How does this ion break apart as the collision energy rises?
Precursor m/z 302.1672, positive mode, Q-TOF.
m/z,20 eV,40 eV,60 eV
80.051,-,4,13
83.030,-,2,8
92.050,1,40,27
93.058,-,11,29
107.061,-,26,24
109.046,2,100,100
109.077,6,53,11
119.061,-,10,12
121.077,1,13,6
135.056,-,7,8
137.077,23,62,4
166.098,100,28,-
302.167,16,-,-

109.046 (C7H6F+) becomes the base peak at high energy, while 166.098 (C8H12N3O+) holds that role at low energy.
- Precursor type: [M+H]+
- Main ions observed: 166.098 C8H12N3O+, 137.077 C9H10F+, 109.046 C7H6F+
- Based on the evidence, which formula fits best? C17H20FN3O
- Identify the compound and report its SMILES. CC(C)(NCC(=O)NCc1cccnc1)c1cccc(F)c1
- Common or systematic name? 2-{[2-(3-fluorophenyl)propan-2-yl]amino}-N-[(pyridin-3-yl)methyl]acetamide
